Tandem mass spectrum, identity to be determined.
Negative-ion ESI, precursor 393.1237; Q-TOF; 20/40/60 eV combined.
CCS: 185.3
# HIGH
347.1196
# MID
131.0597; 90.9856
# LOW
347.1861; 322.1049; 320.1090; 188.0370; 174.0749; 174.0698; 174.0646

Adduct [M+HCOO]- -> M = 393.1237 - 44.9982 = 348.1255 Da
formula_candidates=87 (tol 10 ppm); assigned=C16H20N4O3S; error=-0.3 ppm; rdbe=9
How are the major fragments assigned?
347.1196 C16H19N4O3S-, loss of formic acid from the adduct (CH2O2)
320.1090 C15H18N3O3S-, loss of C2H3NO2
90.9856 C2H3O2S-, loss of C15H18N4O3
Assigned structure Cc1ccc(-n2cnnc2)c(C(=O)N2CCC(C)S(=O)(=O)CC2)c1; molecular formula C16H20N4O3S.
